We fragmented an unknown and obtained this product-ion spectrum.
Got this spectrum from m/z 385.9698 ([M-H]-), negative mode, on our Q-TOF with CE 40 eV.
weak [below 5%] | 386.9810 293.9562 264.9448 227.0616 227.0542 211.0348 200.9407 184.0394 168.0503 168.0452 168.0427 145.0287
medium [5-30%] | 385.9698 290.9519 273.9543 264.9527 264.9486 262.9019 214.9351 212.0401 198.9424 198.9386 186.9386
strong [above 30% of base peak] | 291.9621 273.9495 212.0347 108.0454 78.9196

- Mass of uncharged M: 386.9776
- Which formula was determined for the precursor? C14H13BrNO5S-
- Signature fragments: 78.9196 = bromide
- what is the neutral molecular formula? C14H14BrNO5S
- Deduced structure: COc1cc(S(=O)(=O)Nc2cccc(O)c2)c(OC)cc1Br
